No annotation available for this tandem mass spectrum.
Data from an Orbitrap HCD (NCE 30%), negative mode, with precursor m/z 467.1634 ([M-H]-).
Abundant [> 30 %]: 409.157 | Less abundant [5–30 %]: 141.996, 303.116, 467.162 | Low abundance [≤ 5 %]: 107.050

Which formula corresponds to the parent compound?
C25H28N2O5S
Predicted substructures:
carboxylic acid, sulfonamide, benzene ring, pyridine
Propose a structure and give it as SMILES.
CC(C)(C)c1ccc(CN(Cc2cccc(OCC(=O)O)c2)S(=O)(=O)c2cccnc2)cc1
What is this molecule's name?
Evatanepag
